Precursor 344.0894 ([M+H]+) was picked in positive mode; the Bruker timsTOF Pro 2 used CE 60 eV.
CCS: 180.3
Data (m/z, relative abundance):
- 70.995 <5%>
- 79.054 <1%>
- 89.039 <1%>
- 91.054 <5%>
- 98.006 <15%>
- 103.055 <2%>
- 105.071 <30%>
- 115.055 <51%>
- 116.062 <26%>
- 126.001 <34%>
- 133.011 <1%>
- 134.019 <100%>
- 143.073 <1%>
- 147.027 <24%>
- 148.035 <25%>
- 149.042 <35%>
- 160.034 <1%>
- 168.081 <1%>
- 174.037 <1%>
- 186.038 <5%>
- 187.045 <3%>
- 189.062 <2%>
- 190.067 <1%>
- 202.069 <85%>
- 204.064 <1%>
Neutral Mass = 343.0813
Precursor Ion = C17H18N3OS2+
Fragments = 202.069 C12H12NS+, 186.038 C11H8NS+, 126.001 C5H4NOS+, 98.006 C4H4NS+
Formula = C17H17N3OS2
Rdbe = 11
Groups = amide, benzene ring, thiazole
Smiles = N(CCc1nc(-c2ccccc2)c(C)s1)C(=O)c1scnc1C
